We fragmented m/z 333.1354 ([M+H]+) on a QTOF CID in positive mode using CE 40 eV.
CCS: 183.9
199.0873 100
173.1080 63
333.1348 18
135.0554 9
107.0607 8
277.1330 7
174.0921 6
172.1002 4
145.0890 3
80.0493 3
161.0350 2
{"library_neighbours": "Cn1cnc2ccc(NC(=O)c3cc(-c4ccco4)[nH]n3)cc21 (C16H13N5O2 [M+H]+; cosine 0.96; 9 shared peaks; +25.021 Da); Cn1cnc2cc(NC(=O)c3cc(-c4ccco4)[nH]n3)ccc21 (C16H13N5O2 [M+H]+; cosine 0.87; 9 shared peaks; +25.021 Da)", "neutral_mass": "332.1273", "candidate_formulas": "C19H16N4O2 (+2.4 ppm), C9H14F2N10O2 (+3.6 ppm), C10H24N2O8S (+8.4 ppm); 66 CHNOPSFCl formulas within 10 ppm", "formula": "C19H16N4O2", "fragments": "199.0873 C12H11N2O+, 173.1080 C11H13N2+, 135.0554 C7H7N2O+", "name": "N-(2,4-dimethylquinolin-6-yl)-5-(furan-2-yl)-1H-pyrazole-3-carboxamide", "smiles": "Cc1cc(C)c2cc(NC(=O)c3cc(-c4ccco4)[nH]n3)ccc2n1"}
